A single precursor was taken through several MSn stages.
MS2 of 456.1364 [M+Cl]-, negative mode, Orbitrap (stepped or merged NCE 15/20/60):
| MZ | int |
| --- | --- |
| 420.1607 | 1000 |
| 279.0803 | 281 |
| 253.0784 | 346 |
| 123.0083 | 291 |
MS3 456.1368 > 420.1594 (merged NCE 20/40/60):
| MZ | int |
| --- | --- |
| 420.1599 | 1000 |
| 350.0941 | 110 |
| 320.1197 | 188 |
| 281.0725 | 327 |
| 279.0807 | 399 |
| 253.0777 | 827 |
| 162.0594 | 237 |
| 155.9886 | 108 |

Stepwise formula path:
C20H27ClN3O5S- -(ClH)-> C20H26N3O5S-
Best-fit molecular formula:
C20H27N3O5S
Which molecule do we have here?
N-(3-ETHYL-4-{4-METHOXY-3-[(4-METHYLPIPERIDIN-1-YL)SULFONYL]PHENYL}-1,2-OXAZOL-5-YL)ACETAMIDE
Any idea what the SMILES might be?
COc1ccc(-c2c(CC)noc2NC(C)=O)cc1S(=O)(=O)N1CCC(C)CC1
